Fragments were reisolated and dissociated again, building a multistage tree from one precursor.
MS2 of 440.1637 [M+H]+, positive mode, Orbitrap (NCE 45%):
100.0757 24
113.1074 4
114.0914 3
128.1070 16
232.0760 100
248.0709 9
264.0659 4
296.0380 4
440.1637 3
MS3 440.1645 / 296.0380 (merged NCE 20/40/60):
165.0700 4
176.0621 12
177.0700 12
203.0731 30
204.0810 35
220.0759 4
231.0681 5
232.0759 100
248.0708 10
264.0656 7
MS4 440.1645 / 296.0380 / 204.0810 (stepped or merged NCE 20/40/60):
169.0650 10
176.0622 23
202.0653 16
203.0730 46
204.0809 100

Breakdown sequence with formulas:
C23H26N3O4S+, minus C7H16N2O gives C16H10NO3S+, minus CO3S gives C15H10N+
{"formula": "C23H25N3O4S", "smiles": "O=c1[nH]c2c(c3ccccc13)Cc1cc(S(=O)(=O)NCCCN3CCOCC3)ccc1-2"}
